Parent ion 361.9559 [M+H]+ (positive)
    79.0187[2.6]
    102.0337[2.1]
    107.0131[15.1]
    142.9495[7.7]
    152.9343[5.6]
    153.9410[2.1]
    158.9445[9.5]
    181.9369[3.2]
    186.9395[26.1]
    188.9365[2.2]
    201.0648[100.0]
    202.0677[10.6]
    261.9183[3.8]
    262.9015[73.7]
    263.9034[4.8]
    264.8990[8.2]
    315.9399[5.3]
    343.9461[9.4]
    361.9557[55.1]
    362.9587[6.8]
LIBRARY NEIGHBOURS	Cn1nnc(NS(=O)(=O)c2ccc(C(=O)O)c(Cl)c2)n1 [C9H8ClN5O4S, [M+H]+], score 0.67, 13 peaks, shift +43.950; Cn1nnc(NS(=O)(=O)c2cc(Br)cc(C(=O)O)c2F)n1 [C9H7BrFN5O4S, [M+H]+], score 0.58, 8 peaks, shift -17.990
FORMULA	C9H8BrN5O4S
PRECURSOR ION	C9H9BrN5O4S+
NEUTRAL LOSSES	H2O (water) to 343.9461
GROUPS	carboxylic acid, sulfonamide, benzene ring, aryl bromide
SMILES	Cn1nnc(NS(=O)(=O)c2ccc(Br)c(C(=O)O)c2)n1
INSTRUMENT	Bruker timsTOF Pro 2
COLLISION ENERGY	20/40/60 eV combined
CCS	173.0
